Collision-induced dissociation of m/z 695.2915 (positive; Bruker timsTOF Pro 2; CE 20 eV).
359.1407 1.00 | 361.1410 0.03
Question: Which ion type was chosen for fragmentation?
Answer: [2M+Na]+
Question: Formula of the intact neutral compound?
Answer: C17H24N2O3S
Question: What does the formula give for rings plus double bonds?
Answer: 7
